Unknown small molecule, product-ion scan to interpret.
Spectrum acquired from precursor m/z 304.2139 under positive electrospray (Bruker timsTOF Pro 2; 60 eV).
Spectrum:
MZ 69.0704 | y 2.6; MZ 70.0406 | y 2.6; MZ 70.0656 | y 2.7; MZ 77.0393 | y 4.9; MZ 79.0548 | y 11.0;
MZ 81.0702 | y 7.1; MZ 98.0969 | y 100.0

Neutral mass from [M+H]+: 304.2139 - 1.0073 = 303.2066 Da.
Even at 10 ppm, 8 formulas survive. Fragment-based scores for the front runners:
C13H26FN5O2 -1.4 ppm, 100%
C16H25N5O +2.4 ppm, 100%
C14H30N3O2P -3.1 ppm, 96%
C15H29NO5 +6.8 ppm, 88%
C13H29N5OS -8.8 ppm, 96%
Rather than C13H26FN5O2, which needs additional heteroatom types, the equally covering C16H25N5O is selected (+2.4 ppm, RDBE 7).
Taking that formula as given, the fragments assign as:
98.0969 C6H12N+, loss of C10H14N4O
81.0702 C6H9+, loss of C10H17N5O
79.0548 C6H7+, loss of C10H19N5O
77.0393 C6H5+, loss of C10H21N5O
Fragmentation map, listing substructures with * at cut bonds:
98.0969 *CC1CCN(*)CC1
81.0702 *C1CC=CCC1
79.0548 *C1CC=CCC1
Match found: C16H25N5O / n1(CC2CCN(C(=O)NCC3CC=CCC3)CC2)cncn1
